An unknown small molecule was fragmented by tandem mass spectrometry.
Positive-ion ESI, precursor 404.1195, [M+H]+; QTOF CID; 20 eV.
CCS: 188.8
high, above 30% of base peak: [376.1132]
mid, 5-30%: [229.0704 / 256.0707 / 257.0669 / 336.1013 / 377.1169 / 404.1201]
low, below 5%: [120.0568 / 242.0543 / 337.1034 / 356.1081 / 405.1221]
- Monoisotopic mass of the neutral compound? 403.1117
- Parent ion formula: C16H13F3N9O+
- Which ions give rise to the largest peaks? 257.0669 C10H8F3N4O+; 256.0707 C11H9F3N3O+; 242.0543 C10H7F3N3O+; 229.0704 C9H8F3N4+
- What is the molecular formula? C16H12F3N9O
- Ring/double-bond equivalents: 14
- Structural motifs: aniline nitrogen, pyridine, pyrrolidine, trifluoromethyl
- Which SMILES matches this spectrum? FC(F)(F)C1(c2nc(-c3ccncc3)no2)CCN(c2nccn3nnnc23)C1
